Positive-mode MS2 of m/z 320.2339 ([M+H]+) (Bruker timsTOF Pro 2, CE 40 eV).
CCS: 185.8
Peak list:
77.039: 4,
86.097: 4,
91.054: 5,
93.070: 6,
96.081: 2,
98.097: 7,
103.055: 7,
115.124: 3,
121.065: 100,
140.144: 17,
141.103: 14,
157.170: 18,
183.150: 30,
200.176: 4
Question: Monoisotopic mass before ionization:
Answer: 319.2260
Question: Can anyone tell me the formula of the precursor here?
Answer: C18H30N3O2+
Question: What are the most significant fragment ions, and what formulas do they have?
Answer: 183.150 C10H19N2O+; 157.170 C9H21N2+; 121.065 C8H9O+
Question: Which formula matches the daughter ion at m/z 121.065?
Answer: C8H9O+
Question: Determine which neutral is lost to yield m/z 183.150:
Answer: C8H11NO
Question: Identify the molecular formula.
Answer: C18H29N3O2
Question: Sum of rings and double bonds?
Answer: 6
Question: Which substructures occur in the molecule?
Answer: tertiary amine; urea; piperidine; furan
Question: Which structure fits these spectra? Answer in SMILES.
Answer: CC(C)N1CCCC(CNC(=O)NC2CCCc3occc32)C1
